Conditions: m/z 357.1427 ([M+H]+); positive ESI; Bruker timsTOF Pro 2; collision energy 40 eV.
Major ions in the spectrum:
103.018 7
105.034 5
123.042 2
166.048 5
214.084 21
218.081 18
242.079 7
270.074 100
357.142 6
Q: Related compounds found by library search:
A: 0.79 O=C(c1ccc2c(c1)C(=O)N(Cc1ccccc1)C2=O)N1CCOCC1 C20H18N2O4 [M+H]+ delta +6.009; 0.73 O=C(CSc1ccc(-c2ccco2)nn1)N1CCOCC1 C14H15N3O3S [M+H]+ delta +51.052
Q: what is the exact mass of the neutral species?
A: 356.1348
Q: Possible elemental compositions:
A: C19H23ClF2O2 (-0.1 ppm), C17H19F3N2O3 (+1.8 ppm), C14H23F3N2O3S (-7.7 ppm); 80 CHNOPSFCl formulas within 10 ppm
Q: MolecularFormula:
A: C17H19F3N2O3
Q: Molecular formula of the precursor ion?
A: C17H20F3N2O3+
Q: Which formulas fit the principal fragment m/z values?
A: 270.074 C13H11F3NO2+, 242.079 C12H11F3NO+, 218.081 C12H12NO3+, 214.084 C11H11F3N+, 103.018 C7H3O+
Q: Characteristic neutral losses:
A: C4H9NO (morpholine) to 270.074
Q: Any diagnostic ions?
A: 105.034 = benzoyl
Q: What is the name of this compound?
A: 4-{4-[3-(trifluoromethyl)pyrrolidine-1-carbonyl]benzoyl}morpholine
Q: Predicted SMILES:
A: O=C(c1ccc(C(=O)N2CCC(C(F)(F)F)C2)cc1)N1CCOCC1
